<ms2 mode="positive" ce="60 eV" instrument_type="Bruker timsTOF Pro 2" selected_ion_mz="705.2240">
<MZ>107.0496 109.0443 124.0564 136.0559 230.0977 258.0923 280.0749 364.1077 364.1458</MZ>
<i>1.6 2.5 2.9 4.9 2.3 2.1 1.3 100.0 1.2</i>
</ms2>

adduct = [2M+Na]+
formula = C18H16FN3O3
name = N-[(2-fluorophenyl)(5-methyl-1,2,4-oxadiazol-3-yl)methyl]-2-phenoxyacetamide
smiles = c1cccc(C(NC(=O)COc2ccccc2)c2noc(C)n2)c1F
